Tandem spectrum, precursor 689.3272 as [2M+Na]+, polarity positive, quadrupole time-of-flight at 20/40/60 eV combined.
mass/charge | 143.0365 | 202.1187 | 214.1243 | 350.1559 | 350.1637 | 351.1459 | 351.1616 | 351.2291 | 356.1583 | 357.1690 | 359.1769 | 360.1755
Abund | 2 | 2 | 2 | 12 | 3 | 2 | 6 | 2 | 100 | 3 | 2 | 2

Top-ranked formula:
C17H23N3O4
Structure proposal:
Cc1cc(CO)oc1C(=O)NC1CCOC1c1c(C)nn(C)c1C
Compound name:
5-(hydroxymethyl)-3-methyl-N-[(2R,3S)-2-(1,3,5-trimethyl-1H-pyrazol-4-yl)oxolan-3-yl]furan-2-carboxamide
